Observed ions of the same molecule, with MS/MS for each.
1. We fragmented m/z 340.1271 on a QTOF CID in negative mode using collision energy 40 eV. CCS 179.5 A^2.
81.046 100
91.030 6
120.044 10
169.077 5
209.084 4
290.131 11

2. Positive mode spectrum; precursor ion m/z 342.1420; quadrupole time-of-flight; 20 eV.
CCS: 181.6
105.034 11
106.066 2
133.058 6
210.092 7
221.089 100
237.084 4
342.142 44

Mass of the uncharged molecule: 341.1344 from 340.1271 as [M-H]-, 341.1347 from 342.1420 as [M+H]+.
What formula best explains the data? C19H17F2N3O. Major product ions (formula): from the [M-H]- precursor, 290.131 C18H16N3O-; 169.077 C11H9N2-; 120.044 C7H6NO-; 91.030 C5H3N2-; 81.046 C4H5N2-. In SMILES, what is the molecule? c1cccc(C(Cc2nccn2C(F)F)NC(=O)c2ccccc2)c1.
